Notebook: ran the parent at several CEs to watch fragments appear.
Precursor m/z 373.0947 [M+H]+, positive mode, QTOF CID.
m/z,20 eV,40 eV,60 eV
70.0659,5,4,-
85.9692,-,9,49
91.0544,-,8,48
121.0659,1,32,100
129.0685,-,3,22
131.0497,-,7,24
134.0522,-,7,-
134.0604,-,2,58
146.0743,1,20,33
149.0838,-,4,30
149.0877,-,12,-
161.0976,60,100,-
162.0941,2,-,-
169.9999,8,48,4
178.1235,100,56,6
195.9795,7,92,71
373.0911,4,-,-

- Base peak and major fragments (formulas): 195.9795 C4HF3N3OS+, 178.1235 C11H16NO+, 169.9999 C3H3F3N3S+, 134.0604 C8H8NO+, 131.0497 C9H7O+, 129.0685 C10H9+, 91.0544 C7H7+
- What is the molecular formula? C15H15F3N4O2S
- SMILES: COc1ccc(C(NC(=O)Nc2nnc(C(F)(F)F)s2)C2CC2)cc1
